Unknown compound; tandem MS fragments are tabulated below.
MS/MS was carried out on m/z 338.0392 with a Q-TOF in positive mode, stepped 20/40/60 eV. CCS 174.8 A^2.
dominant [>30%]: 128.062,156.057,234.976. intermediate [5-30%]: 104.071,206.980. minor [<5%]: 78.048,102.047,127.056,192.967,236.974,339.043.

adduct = [M+H]+
neutral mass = 337.0314
precursor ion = C15H17BrNO3+
formula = C15H16BrNO3
rdbe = 8
smiles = CC(C(=O)O)N(C)C(=O)C1C2Cc3ccc(Br)cc3C21
